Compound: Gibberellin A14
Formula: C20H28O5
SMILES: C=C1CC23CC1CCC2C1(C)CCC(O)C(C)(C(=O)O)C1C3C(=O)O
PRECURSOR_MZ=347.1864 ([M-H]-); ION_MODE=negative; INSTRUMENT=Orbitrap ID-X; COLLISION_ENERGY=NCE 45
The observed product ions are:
43.019/2%
44.998/2%
73.029/3%
217.123/4%
229.122/2%
229.159/10%
255.174/6%
257.190/13%
259.206/23%
273.148/4%
285.185/22%
303.195/100%
329.174/14%
347.184/66%
